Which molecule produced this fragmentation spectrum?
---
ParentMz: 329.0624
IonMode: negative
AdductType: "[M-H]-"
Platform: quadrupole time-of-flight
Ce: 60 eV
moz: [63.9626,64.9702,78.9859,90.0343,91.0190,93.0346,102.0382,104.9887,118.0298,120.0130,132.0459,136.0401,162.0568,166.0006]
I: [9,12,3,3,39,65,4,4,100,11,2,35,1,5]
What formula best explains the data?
C13H18N2O4S2
Functional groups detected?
amide, phenol, sulfonamide, thioether, benzene ring
Proposed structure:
c1cccc(C(=O)NCCS(=O)(=O)N2CCSCC2)c1O
